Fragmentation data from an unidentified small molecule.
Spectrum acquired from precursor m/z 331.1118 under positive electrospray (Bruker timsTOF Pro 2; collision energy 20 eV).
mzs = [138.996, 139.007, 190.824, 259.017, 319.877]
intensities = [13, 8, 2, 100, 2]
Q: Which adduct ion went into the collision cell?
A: [M+H]+
Q: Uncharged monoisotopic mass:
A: 330.1038
Q: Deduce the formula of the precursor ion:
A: C17H19N2O3S+
Q: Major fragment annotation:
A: 139.007 C6H5NOS+
Q: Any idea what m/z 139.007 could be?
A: C6H5NOS+
Q: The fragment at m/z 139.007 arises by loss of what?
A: C11H14NO2
Q: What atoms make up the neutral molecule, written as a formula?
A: C17H18N2O3S
Q: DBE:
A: 10
Q: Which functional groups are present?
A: amide; methoxy; benzene ring; thiophene
Q: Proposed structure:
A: COc1ccc(NC(=O)Cc2cccs2)c(C(=O)NC2CC2)c1
Q: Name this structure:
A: N-cyclopropyl-5-methoxy-2-[2-(thiophen-2-yl)acetamido]benzamide
